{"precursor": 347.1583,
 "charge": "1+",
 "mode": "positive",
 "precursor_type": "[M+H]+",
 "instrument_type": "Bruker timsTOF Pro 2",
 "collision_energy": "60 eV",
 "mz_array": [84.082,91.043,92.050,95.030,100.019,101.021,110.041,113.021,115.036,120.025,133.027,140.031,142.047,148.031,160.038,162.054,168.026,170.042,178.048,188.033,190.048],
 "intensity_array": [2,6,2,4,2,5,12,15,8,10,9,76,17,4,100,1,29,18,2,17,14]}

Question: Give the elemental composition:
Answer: C16H21F3N2O3
Question: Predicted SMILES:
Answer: COCC1CN(C(=O)c2ccc(C(F)(F)F)nc2C)CC(C)(C)O1
